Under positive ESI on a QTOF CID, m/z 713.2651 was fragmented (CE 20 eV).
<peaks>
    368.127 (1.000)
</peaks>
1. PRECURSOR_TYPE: [2M+Na]+
2. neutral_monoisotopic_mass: 345.1376
3. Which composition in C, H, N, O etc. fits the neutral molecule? C19H20FNO4
4. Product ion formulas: 368.127 C19H20FNNaO4+
